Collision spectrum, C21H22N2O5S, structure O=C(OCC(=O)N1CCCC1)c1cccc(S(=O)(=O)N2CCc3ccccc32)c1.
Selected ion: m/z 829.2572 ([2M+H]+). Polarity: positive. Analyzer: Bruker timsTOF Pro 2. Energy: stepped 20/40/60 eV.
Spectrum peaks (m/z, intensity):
Product m/z	I	Annotation
118.0652	0.06	C8H8N+
119.0735	0.50	C8H9N+
168.9965	0.05	C7H5O3S+
194.0976	0.02
222.0921	0.26
286.0532	0.23	C15H12NO3S+
298.0751	0.13	C13H16NO5S+
415.1325	1.00	C21H23N2O5S+
829.2601	0.03
